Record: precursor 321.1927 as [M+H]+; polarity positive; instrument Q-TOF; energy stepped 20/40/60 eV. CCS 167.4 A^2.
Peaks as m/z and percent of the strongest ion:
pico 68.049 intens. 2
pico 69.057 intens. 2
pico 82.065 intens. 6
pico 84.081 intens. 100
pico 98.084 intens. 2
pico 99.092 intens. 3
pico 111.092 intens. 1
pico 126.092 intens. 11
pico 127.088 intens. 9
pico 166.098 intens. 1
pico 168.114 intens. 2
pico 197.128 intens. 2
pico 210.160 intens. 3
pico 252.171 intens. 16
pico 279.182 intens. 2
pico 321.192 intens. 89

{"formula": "C16H24N4O3", "smiles": "CC(=O)N1CCC(C)(C(=O)N2CCN(Cc3ccon3)CC2)C1"}
